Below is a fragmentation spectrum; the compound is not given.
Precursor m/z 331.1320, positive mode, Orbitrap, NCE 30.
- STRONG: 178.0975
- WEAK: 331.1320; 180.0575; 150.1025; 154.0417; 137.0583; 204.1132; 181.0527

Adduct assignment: [M+H]+. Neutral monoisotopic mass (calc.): 330.1247. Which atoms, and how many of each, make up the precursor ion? C17H20ClN4O+. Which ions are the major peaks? 178.0975 C9H12N3O+. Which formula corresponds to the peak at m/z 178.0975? C9H12N3O+. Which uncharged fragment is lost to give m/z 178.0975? C8H8ClN. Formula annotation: C17H19ClN4O. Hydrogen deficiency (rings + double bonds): 10. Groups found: aniline nitrogen, benzene ring, piperazine, aryl chloride. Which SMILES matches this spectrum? c1(Cl)ccccc1N1CCN(c2nccn(C3CC3)c2=O)CC1.
